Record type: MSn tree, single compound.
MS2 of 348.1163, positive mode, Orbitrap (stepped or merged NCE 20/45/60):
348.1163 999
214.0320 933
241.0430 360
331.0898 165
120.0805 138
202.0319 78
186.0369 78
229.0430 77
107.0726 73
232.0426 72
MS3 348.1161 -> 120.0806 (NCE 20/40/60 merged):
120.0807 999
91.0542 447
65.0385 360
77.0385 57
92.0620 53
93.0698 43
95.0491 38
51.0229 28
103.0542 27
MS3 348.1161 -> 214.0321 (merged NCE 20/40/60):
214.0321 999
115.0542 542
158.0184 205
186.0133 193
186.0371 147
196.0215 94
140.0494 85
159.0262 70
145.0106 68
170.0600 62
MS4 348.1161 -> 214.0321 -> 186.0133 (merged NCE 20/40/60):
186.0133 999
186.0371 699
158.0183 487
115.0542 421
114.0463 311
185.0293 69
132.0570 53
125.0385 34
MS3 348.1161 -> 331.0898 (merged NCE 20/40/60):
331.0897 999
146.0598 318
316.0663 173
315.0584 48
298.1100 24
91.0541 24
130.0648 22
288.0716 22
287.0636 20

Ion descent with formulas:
C20H18N3OS+ -(C12H8N2OS)-> C8H10N+
C20H18N3OS+ -(H3N)-> C20H15N2OS+
- Which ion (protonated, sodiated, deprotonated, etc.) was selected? [M+H]+
- Chemical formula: C20H17N3OS
- Annotated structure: Cc1cccc(NCc2nc3scc(-c4ccccc4)c3c(=O)[nH]2)c1
